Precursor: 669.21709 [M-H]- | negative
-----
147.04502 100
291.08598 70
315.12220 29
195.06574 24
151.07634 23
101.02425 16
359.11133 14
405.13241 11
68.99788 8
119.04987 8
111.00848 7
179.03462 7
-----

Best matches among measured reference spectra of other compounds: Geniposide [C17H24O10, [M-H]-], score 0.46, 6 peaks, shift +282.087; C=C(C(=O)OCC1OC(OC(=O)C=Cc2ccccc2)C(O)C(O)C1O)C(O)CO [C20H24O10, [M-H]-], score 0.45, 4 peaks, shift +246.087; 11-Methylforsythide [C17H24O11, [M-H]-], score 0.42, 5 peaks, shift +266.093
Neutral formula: C34H38O14
Loss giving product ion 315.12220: C16H18O9
Identify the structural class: Lipids and lipid-like molecules > Prenol lipids > Terpene glycosides
Enter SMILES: COC(=O)C1=COC(OC2OC(CO)C(O)C(O)C2O)C(=CCOC(=O)C=Cc2ccccc2)C1CC(=O)OCCc1ccc(O)cc1
MS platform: Orbitrap ID-X
Collision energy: NCE 20/30/60 merged
